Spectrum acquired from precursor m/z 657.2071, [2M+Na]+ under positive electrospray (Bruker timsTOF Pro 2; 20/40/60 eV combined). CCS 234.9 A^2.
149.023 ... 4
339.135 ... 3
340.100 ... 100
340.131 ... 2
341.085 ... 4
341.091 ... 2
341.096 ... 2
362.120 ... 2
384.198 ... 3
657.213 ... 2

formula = C17H19NO3S
precursor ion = C34H38N2NaO6S2+
smiles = CC1CCC(C(=O)O)CN1C(=O)Cc1csc2ccccc12
